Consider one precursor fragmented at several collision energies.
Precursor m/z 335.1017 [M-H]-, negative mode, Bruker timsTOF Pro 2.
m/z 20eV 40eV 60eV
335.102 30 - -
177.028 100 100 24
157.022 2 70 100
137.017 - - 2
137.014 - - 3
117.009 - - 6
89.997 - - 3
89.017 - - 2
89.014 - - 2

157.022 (C6H3F2N2O-) becomes the base peak at high energy, while 177.028 (C6H4F3N2O-) holds that role at low energy.
Formula: C17H15F3N2O2. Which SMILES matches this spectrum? O=C(Cc1ccc2c(c1)CCC2)Nc1cc(C(F)(F)F)c[nH]c1=O.
